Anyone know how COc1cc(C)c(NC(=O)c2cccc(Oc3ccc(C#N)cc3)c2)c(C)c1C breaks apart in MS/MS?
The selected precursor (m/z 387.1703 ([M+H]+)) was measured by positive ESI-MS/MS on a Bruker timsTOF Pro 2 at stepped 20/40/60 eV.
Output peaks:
strong (>30%): 387.1721 [C24H23N2O3+] 166.0655 [C12H8N+] 149.0966 [C10H13O+] 222.0561 [C14H8NO2+]
medium (5-30%): 140.0501 [C10H6N+] 119.0860 [C9H11+] 139.0547 [C11H7+] 194.0606 [C13H8NO+] 91.0548 164.1075 [C10H14NO+]
weak (<5%): 115.0548 [C9H7+] 135.0803 [C9H11O+]
CCS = 206.8
